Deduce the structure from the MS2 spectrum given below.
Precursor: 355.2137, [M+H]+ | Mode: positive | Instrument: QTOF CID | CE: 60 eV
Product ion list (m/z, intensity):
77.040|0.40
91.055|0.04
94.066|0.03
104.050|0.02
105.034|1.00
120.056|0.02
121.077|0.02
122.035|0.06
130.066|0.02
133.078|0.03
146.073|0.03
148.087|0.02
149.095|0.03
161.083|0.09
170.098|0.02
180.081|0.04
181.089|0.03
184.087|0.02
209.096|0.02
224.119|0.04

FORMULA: C20H26N4O2
RDBE: 10
GROUPS: amide, benzene ring, piperidine, pyrazole
SMILES: CC(C)(C)C(=O)N1CCCC(c2n[nH]cc2NC(=O)c2ccccc2)C1
